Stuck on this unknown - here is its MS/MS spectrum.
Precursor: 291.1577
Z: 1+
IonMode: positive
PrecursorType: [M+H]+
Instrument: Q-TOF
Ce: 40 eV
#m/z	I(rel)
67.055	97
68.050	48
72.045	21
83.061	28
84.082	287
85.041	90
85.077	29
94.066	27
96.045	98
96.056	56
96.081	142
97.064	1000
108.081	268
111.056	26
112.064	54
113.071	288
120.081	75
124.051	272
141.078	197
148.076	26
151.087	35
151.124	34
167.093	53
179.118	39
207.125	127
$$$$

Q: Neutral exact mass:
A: 290.1491
Q: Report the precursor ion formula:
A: C13H19N6O2+
Q: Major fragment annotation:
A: 124.051 C5H6N3O+, 113.071 C5H9N2O+, 108.081 C7H10N+, 97.064 C6H9O+, 84.082 C5H10N+
Q: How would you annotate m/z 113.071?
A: C5H9N2O+
Q: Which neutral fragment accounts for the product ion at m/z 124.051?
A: C8H13N3O
Q: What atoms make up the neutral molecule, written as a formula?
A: C13H18N6O2
Q: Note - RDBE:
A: 8
Q: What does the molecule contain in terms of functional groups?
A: amide, pyrazole
Q: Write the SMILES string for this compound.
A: Cn1nncc1CC(=O)NC1CCCC1Oc1cn[nH]c1
